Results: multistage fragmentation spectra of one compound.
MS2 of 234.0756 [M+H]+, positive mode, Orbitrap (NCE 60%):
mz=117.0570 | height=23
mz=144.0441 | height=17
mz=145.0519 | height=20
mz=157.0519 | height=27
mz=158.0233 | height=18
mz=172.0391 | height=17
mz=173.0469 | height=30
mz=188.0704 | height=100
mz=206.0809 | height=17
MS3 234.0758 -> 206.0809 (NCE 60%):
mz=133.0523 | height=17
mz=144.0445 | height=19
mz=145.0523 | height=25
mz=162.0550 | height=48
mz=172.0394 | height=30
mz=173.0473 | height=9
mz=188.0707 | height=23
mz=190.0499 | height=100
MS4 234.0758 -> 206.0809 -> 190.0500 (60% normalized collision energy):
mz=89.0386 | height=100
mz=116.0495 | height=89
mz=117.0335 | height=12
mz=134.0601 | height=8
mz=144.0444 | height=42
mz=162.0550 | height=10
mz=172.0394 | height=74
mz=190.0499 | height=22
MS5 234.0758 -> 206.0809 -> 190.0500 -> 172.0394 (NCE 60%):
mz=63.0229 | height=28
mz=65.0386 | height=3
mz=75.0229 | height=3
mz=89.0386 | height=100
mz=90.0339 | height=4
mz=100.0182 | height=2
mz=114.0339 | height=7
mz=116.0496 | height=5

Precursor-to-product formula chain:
C12H12NO4+ -(CO)-> C11H12NO3+ -(CH4)-> C10H8NO3+ -(H2O)-> C10H6NO2+
1. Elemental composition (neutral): C12H11NO4
2. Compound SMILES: COc1cc2ccc(C(=O)O)nc2cc1OC
